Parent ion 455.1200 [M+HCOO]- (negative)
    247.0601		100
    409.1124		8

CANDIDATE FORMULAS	C21H25ClFO3P (+1.0 ppm), C19H22O10 (+1.2 ppm), C12H26Cl2F2N6OS (-3.9 ppm); 105 CHNOPSFCl formulas within 5 ppm
FORMULA	C19H22O10
FRAGMENTS	409.1124 C19H21O10-, 247.0601 C13H11O5-
CLASS	Carbohydrates and carbohydrate conjugates
NP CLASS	Polyketides > Cyclic polyketides
SMILES	COc1cc(-c2c(C)cc(O)cc2OC2OC(CO)C(O)C(O)C2O)oc(=O)c1
NAME	Aloenin
MAIN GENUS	Aloe
INSTRUMENT	Orbitrap ID-X
COLLISION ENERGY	NCE 20%
